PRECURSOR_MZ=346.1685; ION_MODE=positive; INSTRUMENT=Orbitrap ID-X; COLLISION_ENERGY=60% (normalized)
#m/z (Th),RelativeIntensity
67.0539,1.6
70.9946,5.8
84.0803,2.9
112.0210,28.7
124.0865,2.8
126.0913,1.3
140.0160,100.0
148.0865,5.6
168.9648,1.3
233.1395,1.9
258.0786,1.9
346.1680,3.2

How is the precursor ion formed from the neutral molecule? [M+H]+
Molecular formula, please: C17H23N5OS
Connectivity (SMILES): Cc1cnc(N(C)C2CCCN(C(=O)c3sc(C)nc3C)C2)nc1
